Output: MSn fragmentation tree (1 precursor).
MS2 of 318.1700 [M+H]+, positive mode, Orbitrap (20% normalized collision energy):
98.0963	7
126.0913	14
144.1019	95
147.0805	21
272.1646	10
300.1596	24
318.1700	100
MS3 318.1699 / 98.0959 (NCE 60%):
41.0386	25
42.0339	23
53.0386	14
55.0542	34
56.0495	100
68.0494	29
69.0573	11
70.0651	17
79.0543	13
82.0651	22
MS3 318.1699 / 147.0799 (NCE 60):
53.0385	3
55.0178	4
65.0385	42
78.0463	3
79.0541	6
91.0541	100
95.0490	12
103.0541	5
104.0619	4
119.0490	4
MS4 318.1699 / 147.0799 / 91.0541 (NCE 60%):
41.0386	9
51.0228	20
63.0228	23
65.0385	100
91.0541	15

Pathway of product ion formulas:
C18H24NO4+, minus C12H12O4 gives C6H12N+
C18H24NO4+, minus C8H13NO3 gives C10H11O+, minus C3H4O gives C7H7+
Elemental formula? C18H23NO4. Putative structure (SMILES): CC1CC(C(=O)O)CN(C(=O)Cc2ccc3c(c2)CCCO3)C1.
